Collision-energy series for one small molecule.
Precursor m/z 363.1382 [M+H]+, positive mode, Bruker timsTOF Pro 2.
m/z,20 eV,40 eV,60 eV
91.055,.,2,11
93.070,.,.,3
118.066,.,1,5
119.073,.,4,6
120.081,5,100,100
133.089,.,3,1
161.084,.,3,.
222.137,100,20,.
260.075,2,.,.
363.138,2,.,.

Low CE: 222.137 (C12H18N2O2+) most intense. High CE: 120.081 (C8H10N+) most intense.
1. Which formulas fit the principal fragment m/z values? 222.137 C12H18N2O2+, 120.081 C8H10N+, 91.055 C7H7+
2. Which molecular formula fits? C18H22N2O4S
3. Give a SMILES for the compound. Cc1ccc(N(CCC(=O)NCCO)S(=O)(=O)c2ccccc2)cc1
